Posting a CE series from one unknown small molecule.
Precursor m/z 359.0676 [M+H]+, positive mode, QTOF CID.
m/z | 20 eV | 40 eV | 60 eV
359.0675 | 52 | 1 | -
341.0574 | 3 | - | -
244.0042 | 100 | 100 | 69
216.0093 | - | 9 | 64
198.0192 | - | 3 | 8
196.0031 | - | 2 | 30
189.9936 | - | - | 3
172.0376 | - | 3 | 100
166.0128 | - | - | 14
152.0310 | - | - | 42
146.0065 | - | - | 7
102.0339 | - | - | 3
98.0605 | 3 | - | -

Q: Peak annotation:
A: 244.0042 C10H5F3NOS+
Q: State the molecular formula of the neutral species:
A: C15H13F3N2O3S
Q: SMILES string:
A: Cc1c(C(=O)N2CCC(C(=O)O)C2)sc2nc(C(F)(F)F)ccc12
